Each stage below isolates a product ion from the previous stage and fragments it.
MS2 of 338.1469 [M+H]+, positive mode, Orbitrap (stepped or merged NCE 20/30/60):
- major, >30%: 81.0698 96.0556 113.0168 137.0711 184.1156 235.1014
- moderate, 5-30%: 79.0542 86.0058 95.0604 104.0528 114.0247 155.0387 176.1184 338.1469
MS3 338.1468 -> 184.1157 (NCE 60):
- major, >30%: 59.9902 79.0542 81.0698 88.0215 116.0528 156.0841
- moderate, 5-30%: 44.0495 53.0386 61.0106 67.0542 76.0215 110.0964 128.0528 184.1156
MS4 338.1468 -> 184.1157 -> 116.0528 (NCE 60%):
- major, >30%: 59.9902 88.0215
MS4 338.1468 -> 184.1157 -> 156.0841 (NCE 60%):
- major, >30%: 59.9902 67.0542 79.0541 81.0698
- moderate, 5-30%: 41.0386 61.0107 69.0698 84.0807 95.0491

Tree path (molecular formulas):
C15H24N5S2+ -(C5H6N4S)-> C10H18NS+ -(C5H8)-> C5H10NS+
C15H24N5S2+ -(C5H6N4S)-> C10H18NS+ -(C2H4)-> C8H14NS+
Q: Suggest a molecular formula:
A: C15H23N5S2
Q: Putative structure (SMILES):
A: C1CCC(CNc2nn3cc(C)nc3s2)(N2CCSCC2)C1
